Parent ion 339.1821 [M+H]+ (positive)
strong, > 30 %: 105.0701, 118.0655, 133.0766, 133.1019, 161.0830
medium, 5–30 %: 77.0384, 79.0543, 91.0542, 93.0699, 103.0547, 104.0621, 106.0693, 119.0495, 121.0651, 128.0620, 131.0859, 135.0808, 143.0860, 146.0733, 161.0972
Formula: C19H22N4O2
Fragments: 161.0830 C8H9N4+; 133.1019 C10H13+; 105.0701 C8H9+
Smiles: Cc1ccc(-c2nnn(CC(O)COc3ccc(C)cc3C)n2)cc1
Instrument: Bruker timsTOF Pro 2
Collision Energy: 40 eV
Ccs: 185.8
